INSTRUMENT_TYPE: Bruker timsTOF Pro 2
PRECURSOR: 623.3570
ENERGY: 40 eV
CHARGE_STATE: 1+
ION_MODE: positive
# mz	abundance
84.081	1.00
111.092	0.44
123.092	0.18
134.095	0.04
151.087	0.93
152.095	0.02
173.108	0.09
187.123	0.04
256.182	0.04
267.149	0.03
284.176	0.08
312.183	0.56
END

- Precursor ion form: [2M+H]+
- Formula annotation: C17H21N5O
- Can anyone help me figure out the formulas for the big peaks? 312.183 C17H22N5O+; 134.095 C9H12N+; 84.081 C5H10N+
- Give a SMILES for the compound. CC1Cc2ccccc2N1C(=O)c1cn(CC2CCCN2)nn1
- Which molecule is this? 2-methyl-1-{1-[(pyrrolidin-2-yl)methyl]-1H-1,2,3-triazole-4-carbonyl}-2,3-dihydro-1H-indole
